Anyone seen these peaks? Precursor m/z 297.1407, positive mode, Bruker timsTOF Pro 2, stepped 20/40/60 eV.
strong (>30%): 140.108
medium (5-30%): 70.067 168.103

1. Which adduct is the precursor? [M+H]+
2. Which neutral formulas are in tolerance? C15H18F2N2O2 (-0.7 ppm), C16H22FO2P (-2.4 ppm), C17H22ClFO (-3.0 ppm); 28 CHNOPSFCl formulas within 10 ppm
3. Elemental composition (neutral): C15H18F2N2O2
4. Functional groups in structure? amide; benzene ring; pyrrolidine; aryl fluoride
5. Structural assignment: CC(C)C(=O)N1CCCC1C(=O)Nc1ccc(F)cc1F
